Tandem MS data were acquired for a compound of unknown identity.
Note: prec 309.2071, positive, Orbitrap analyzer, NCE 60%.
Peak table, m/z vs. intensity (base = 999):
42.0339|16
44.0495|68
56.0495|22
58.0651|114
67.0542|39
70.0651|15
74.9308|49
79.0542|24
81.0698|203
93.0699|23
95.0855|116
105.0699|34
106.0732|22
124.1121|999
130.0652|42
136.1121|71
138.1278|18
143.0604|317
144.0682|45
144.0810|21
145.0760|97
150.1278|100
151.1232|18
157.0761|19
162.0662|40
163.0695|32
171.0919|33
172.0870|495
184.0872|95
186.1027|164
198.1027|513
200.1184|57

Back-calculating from [M+H]+, 309.2071 - 1.0073 yields a neutral mass of 308.1998 Da.
The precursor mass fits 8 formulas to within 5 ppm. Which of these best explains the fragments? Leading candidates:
C9H22F2N10 +0.4 ppm, 81%
C19H24N4 -0.9 ppm, 96%
C11H28N6O2S +1.2 ppm, 41%
C18H28O4 +3.5 ppm, 11%
C16H25FN4O -4.6 ppm, 54%
Formula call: C19H24N4 | -0.9 ppm | RDBE 10
Proposed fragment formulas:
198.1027 C12H12N3+, loss of C7H13N
186.1027 C11H12N3+, loss of C8H13N
172.0870 C10H10N3+, loss of C9H15N
143.0604 C9H7N2+, loss of C10H18N2
124.1121 C8H14N+, loss of C11H11N3
95.0855 C7H11+, loss of C12H14N4
81.0698 C6H9+, loss of C13H16N4
Portions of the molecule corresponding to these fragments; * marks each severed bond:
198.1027 *C1CN(c2nnc(C)c3ccccc23)C1
186.1027 *CN(C*)c1nnc(C)c2ccccc12
143.0604 *c1nnc(C)c2ccccc12
124.1121 *C(*)N1CC2CCCC2C1
Structure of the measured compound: 1-methyl-4-(3-{octahydrocyclopenta[c]pyrrol-2-yl}azetidin-1-yl)phthalazine, C19H24N4, Cc1nnc(N2CC(N3CC4CCCC4C3)C2)c2ccccc12.
